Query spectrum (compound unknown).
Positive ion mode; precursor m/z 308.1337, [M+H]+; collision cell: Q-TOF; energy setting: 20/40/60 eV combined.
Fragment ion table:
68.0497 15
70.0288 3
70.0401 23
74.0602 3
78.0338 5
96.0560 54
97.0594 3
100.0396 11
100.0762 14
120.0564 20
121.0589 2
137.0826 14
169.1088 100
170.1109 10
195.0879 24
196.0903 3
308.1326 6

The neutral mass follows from [M+H]+ as 308.1337 - 1.0073 = 307.1264 Da.
Accurate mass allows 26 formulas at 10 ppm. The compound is C11H16F3N5O2 (+2.7 ppm, 5 rings plus double bonds).
With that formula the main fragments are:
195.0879 C8H11N4O2+, loss of C3H6F3N
169.1088 C7H13N4O+, loss of C4H4F3NO
137.0826 C6H9N4+, loss of C5H8F3NO2
100.0762 C5H10NO+, loss of C6H7F3N4O
96.0560 C4H6N3+, loss of C7H11F3N2O2
70.0401 C2H4N3+, loss of C9H13F3N2O2
68.0497 C4H6N+, loss of C7H11F3N4O2
For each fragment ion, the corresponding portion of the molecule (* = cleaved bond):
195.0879 *C(=O)N1CC(OC)CC1c1ncn[nH]1
169.1088 *N1CC(OC)CC1c1ncn[nH]1
137.0826 *C1CC(c2ncn[nH]2)N(*)C1
100.0762 *C1CC(OC)CN1*
Solution: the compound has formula C11H16F3N5O2 and SMILES COC1CC(c2ncn[nH]2)N(C(=O)NC(C)C(F)(F)F)C1.
